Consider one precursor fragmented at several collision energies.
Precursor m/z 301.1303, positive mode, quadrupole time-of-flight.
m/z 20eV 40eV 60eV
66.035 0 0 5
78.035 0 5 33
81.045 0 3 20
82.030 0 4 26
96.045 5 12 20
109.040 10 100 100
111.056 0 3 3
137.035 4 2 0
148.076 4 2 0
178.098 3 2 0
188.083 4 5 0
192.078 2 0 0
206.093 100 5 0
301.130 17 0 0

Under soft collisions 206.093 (C10H12N3O2+) leads; under hard collisions 109.040 (C5H5N2O+) leads.
Q: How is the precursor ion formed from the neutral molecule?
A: [M+H]+
Q: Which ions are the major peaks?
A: 206.093 C10H12N3O2+, 109.040 C5H5N2O+, 96.045 C5H6NO+, 82.030 C4H4NO+, 81.045 C4H5N2+, 78.035 C5H4N+
Q: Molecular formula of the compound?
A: C15H16N4O3
Q: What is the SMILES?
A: n1ccc(C(=O)N2CCC(Oc3ccccn3)C2)nc1OC
